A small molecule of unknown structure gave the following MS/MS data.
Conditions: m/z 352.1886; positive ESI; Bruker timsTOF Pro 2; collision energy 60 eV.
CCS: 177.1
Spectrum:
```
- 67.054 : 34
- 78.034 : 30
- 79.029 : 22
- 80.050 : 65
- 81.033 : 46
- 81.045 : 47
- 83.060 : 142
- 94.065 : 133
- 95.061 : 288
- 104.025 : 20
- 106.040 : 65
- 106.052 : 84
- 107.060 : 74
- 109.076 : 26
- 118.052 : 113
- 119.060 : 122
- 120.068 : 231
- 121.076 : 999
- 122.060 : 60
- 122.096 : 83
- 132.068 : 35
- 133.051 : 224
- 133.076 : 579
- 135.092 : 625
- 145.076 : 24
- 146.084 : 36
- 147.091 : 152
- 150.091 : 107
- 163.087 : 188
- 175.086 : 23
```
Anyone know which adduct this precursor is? [M+H]+. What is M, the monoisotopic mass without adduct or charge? 351.1808. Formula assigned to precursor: C18H22N7O+. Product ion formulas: 135.092 C8H11N2+, 133.076 C8H9N2+, 121.076 C7H9N2+, 120.068 C7H8N2+, 95.061 C5H7N2+. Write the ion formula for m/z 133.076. C8H9N2+. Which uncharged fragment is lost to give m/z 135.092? C10H11N5O. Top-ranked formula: C18H21N7O. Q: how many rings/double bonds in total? 12. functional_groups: lactam, nitrile, imidazole, pyrimidine. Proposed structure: Cn1ccnc1C1C(CNc2nccc(C#N)n2)CCC(=O)N1C1CC1.
